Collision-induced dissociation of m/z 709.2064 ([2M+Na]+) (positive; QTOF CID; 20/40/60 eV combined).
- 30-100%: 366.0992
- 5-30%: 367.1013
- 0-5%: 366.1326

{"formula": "C18H18ClN3O2"}
